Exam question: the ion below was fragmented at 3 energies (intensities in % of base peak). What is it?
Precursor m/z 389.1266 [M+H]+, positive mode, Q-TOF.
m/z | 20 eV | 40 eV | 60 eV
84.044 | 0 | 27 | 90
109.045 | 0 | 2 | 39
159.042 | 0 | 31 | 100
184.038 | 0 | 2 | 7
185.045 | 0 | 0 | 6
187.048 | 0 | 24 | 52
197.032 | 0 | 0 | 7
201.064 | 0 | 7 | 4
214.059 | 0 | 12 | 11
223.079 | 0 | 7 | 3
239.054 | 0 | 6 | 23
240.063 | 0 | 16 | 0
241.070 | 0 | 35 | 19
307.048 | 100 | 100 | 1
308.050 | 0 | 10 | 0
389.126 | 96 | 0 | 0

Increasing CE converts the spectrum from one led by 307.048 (C10H10F3N4O2S+) to one led by 159.042 (C8H6F3+).
1. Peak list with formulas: 307.048 C10H10F3N4O2S+; 159.042 C8H6F3+
2. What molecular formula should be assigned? C16H19F3N4O2S
3. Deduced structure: Cc1cc(C(F)(F)F)ccc1S(=O)(=O)Nc1ncn(C2CCCCC2)n1
